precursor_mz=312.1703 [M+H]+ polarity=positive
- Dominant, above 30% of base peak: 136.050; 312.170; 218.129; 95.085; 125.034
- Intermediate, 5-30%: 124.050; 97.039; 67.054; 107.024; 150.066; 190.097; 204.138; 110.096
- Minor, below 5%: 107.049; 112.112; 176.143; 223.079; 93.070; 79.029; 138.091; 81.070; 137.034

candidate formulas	C8H19F2N9O2 (+0.1 ppm), C15H25ClF3N (+0.8 ppm), C18H21N3O2 (-1.1 ppm), C11H21N9S (-3.3 ppm); 13 CHNOPSFCl formulas within 5 ppm
formula	C18H21N3O2
rdbe	10
groups	amide, benzene ring, piperidine
smiles	O=C(c1cnccn1)N1CCC(CCOc2ccccc2)CC1
name	2-[4-(2-PHENOXYETHYL)PIPERIDINE-1-CARBONYL]PYRAZINE
instrument	Orbitrap ID-X
collision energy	NCE 30%
